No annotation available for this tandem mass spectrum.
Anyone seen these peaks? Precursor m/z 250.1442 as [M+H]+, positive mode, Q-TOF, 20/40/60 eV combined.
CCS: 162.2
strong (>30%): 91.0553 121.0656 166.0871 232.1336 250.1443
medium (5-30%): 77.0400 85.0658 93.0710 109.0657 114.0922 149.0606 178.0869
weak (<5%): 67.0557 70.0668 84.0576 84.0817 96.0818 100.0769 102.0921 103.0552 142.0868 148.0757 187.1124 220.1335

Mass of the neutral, [M+H]+ basis: 250.1442 - 1.0073 = 249.1369 Da
Note: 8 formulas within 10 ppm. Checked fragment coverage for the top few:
C14H19NO3 +1.7 ppm, 100%
C11H20FNO4 -2.9 ppm, 62%
C8H20N5O2P +5.9 ppm, 51%
C7H16FN7O2 +7.9 ppm, 100%
Equal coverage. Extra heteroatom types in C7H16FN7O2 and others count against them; C14H19NO3 stands (+1.7 ppm, RDBE 6).
Top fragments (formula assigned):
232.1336 C14H18NO2+, loss of water (H2O)
166.0871 C9H12NO2+, loss of C5H8O
149.0606 C9H9O2+, loss of C5H11NO
121.0656 C8H9O+, loss of C6H11NO2
114.0922 C6H12NO+, loss of C8H8O2
109.0657 C7H9O+, loss of C7H11NO2
93.0710 C7H9+, loss of C7H11NO3
91.0553 C7H7+, loss of C7H13NO3
85.0658 C5H9O+, loss of C9H11NO2
Our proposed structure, Cc1cccc(OCC(=O)NCC2CCCO2)c1, matches the formula C14H19NO3.
Why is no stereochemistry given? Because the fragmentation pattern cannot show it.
